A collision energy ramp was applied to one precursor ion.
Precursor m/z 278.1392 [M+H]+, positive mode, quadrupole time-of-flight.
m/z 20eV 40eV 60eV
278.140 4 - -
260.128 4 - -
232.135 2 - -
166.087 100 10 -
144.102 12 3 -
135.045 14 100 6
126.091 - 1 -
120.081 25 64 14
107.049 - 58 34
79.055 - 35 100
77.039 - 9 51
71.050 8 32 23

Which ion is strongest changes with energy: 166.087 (C9H12NO2+) at the low end, 79.055 (C6H7+) at the high end.
1. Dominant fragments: 166.087 C9H12NO2+, 144.102 C7H14NO2+, 135.045 C8H7O2+, 120.081 C8H10N+, 107.049 C7H7O+, 79.055 C6H7+, 77.039 C6H5+, 71.050 C4H7O+
2. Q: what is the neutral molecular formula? C15H19NO4
3. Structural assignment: CN(C(=O)CC1CCCO1)C(C(=O)O)c1ccccc1
4. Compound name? 2-[N-methyl-2-(oxolan-2-yl)acetamido]-2-phenylacetic acid
